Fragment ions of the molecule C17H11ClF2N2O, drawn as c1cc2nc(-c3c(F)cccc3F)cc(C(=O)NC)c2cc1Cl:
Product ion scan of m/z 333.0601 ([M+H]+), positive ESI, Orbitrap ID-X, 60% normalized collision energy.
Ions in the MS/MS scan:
mass/charge	height
276.0387	100
162.0104	84
292.0337	77
305.0652	48
180.0210	45
333.0600	39
58.0286	28
275.0310	23
274.0231	13
164.0261	10
221.0637	9
256.0323	9
290.0429	9
289.0465	9
263.0307	8
168.0210	7
240.0621	7
191.0372	6
